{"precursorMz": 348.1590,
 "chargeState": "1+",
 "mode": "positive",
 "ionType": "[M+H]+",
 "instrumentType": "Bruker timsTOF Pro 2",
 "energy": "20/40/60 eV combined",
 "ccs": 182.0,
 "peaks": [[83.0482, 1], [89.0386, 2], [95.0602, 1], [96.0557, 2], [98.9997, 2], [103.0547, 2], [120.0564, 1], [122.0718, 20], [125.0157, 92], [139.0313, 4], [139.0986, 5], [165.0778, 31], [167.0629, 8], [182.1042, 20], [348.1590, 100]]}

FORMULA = C17H22ClN5O
DIAGNOSTIC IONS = 125.0157 = chlorobenzyl
SMILES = CC(C)C(NC(=O)NC1CCc2ncnn2C1)c1ccccc1Cl
NAME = 1-[1-(2-chlorophenyl)-2-methylpropyl]-3-{5H,6H,7H,8H-[1,2,4]triazolo[1,5-a]pyridin-6-yl}urea
